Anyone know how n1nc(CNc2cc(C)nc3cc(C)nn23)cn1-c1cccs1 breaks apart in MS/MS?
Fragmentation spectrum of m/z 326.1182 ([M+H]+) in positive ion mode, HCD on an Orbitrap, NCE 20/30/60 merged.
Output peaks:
strong (>30%): 109.0104 136.0214 163.0977 298.1125 326.1184
medium (5-30%): 65.0382 92.0491 122.0710 136.0867 148.0741 175.0980 189.1134
